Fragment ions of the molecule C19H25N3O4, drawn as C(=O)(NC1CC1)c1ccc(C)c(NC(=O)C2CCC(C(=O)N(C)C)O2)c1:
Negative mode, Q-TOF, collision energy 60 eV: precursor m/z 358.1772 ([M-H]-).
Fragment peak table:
105.0579   9
106.0668   44 C7H8N-
115.0417   10
116.0498   30 C8H6N-
131.0370   19
131.0604   10 C8H7N2-
132.0448   17 C8H6NO-
134.0617   7 C8H8NO-
142.0654   8 C10H8N-
155.0744   10 C11H9N-
156.0821   10 C11H10N-
157.0530   50 C10H7NO-
158.0606   32 C10H8NO-
159.0553   12 C9H7N2O-
160.0770   24 C10H10NO-
161.0726   7 C9H9N2O-
162.0927   11 C10H12NO-
189.1038   100 C11H13N2O-
215.0823   9 C12H11N2O2-
241.0989   9 C14H13N2O2-
